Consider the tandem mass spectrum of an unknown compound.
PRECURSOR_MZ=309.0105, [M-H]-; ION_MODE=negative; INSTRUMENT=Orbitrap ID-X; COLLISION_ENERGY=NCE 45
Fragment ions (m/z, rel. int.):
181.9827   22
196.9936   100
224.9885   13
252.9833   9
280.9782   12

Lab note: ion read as [M-H]-, so M = 309.0105 + 1.0073 = 310.0178 Da.
Mass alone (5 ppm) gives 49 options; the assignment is C13H11ClN2O3S, error -0.4 ppm, RDBE 9.
Working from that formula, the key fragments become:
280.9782 C11H6ClN2O3S-, loss of ethylene (C2H4)
252.9833 C10H6ClN2O2S-, loss of C3H4O
224.9885 C9H6ClN2OS-, loss of C4H4O2
Proposed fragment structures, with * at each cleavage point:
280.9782 *OC=C(O*)C(=O)Nc1nc2c(C)ccc(Cl)c2s1
224.9885 *C(=O)Nc1nc2c(C)ccc(Cl)c2s1
Spectrum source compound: Cc1ccc(Cl)c2sc(NC(=O)C3=COCCO3)nc12, C13H11ClN2O3S.
